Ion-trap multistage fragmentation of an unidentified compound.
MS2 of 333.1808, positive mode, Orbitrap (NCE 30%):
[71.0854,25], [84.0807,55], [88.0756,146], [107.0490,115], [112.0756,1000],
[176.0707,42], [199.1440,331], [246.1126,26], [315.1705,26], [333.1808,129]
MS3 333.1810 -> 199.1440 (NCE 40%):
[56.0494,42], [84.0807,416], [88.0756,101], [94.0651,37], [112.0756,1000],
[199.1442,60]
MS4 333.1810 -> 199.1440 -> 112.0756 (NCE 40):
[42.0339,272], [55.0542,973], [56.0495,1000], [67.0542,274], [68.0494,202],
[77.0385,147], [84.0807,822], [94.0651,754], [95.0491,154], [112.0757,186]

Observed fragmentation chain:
C18H25N2O4+ -(C8H6O2)-> C10H19N2O2+ -(C4H9NO)-> C6H10NO+
Adduct	[M+H]+
Formula	C18H24N2O4
Smiles	C1CN(C(=O)C2CCN(C(=O)Cc3cccc(O)c3)CC2)CCO1
